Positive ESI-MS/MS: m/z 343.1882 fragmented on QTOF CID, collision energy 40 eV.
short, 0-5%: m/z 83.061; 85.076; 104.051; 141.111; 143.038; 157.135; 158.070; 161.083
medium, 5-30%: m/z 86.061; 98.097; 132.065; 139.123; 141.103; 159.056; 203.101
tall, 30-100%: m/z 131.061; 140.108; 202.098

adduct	[M+H]+
formula	C17H22N6O2
name	1-(4-acetyl-2,2-dimethylpiperazin-1-yl)-2-[4-(1H-1,2,3,4-tetrazol-1-yl)phenyl]ethan-1-one
smiles	CC(=O)N1CCN(C(=O)Cc2ccc(-n3cnnn3)cc2)C(C)(C)C1
